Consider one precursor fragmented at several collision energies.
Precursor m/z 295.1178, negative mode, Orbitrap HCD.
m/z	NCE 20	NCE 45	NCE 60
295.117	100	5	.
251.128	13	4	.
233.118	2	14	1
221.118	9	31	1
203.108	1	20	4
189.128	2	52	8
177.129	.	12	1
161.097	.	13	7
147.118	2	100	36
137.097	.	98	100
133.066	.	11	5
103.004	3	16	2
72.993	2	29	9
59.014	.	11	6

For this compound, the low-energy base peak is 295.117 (C15H19O6-) and the high-energy base peak is 137.097 (C9H13O-).
What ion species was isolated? [M-H]-. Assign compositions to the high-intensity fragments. 251.128 C14H19O4-; 233.118 C14H17O3-; 221.118 C13H17O3-; 203.108 C13H15O2-; 189.128 C13H17O-; 177.129 C12H17O-; 161.097 C11H13O-; 147.118 C11H15-. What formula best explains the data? C15H20O6. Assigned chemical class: Prenol lipids / Terpene lactones. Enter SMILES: CC1(C)CC2C=C(C(=O)O)C3COC(=O)C(O)(CO)C23C1.
